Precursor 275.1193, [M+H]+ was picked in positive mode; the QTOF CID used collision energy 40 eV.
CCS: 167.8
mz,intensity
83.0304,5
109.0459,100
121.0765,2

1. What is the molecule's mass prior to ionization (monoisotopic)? 274.1118
2. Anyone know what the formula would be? C15H15FN2O2
3. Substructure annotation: amide; alcohol; aniline nitrogen; benzene ring; aryl fluoride
4. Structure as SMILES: O=C(CO)Nc1cccc(NCc2ccc(F)cc2)c1
